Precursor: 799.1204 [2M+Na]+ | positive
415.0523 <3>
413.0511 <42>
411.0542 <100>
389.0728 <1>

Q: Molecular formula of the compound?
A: C19H17ClN2O3S
Q: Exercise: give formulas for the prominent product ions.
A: 411.0542 C19H17ClN2NaO3S+
Q: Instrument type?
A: Bruker timsTOF Pro 2
Q: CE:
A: 20/40/60 eV combined
Q: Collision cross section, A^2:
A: 260.2
